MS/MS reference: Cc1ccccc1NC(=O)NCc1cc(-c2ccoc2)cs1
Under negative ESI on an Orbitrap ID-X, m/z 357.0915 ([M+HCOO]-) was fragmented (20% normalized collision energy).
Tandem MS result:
44.9976:100 311.0849:56[C17H15N2O2S-] 106.0656:44[C7H8N-] 204.0114:33[C10H6NO2S-] 149.0060:3[C8H5OS-]
